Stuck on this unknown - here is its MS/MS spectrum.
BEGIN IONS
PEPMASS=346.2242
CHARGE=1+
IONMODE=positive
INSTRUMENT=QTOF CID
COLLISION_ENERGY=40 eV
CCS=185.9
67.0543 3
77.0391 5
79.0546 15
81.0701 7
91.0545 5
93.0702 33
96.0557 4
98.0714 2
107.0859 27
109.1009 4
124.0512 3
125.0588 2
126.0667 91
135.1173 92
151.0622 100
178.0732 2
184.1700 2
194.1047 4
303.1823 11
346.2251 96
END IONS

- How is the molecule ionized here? [M+H]+
- Exact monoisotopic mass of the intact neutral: 345.2165
- Formula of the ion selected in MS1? C18H28N5O2+
- Formula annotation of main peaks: 151.0622 C6H7N4O+; 135.1173 C10H15+; 93.0702 C7H9+
- Assign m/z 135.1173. C10H15+
- To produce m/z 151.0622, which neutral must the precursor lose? C12H21NO
- What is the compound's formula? C18H27N5O2
- What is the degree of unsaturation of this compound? 8
- What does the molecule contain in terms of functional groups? amide
- Output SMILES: CN(Cc1nnc2c(=O)n(C)ccn12)C(=O)CCCC1CCCCC1
